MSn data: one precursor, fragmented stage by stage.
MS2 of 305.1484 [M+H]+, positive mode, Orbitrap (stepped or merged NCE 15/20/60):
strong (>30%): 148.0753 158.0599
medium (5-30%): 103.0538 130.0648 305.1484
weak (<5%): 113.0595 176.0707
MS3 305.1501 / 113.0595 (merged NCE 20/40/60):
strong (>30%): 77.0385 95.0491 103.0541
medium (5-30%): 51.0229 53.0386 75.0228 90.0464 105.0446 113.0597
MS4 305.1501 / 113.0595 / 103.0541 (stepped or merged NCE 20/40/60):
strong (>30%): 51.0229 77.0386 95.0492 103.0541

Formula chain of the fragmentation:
C16H21N2O4+, minus C10H12N2O2 gives C6H9O2+
Which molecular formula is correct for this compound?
C16H20N2O4
Structure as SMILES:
O=C(O)CC(C)(COC)NC(=O)c1cccc2c1ccn2C
